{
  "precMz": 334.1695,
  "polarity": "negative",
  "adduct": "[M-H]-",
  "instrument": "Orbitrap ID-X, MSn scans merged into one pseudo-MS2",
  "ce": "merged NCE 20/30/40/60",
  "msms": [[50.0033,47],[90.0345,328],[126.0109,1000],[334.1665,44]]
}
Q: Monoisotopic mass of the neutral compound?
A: 335.1764
Q: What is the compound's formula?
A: C18H26ClN3O
Q: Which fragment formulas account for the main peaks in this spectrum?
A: 90.0345 C6H4N-; 50.0033 C3N-
Q: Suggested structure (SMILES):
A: O=C(NCC1CCN(C2CCCC2)CC1)Nc1ccccc1Cl
